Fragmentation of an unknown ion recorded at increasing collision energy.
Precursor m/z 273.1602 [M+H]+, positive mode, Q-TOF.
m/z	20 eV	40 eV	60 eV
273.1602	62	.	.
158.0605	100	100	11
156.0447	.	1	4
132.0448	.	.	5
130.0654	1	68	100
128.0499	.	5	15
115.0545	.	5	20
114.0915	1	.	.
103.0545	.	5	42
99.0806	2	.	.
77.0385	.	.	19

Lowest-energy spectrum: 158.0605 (C10H8NO+) on top. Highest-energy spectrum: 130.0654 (C9H8N+) on top.
- MS2 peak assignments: 158.0605 C10H8NO+, 130.0654 C9H8N+, 128.0499 C9H6N+, 77.0385 C6H5+
- Formula: C16H20N2O2
- Report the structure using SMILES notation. N(Cc1cc2ccccc2nc1O)C(C)C1CCCO1
